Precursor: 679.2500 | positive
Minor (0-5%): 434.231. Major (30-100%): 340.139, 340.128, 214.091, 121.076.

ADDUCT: [2M+H]+
NEUTRAL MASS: 339.1219
FORMULA: C18H17N3O4
PRECURSOR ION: C36H35N6O8+
RDBE: 12
SMILES: Cn1nccc1C1OCCC1NC(=O)c1coc(=O)c2ccccc12
INSTRUMENT: Bruker timsTOF Pro 2
COLLISION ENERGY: 40 eV
CCS: 242.2
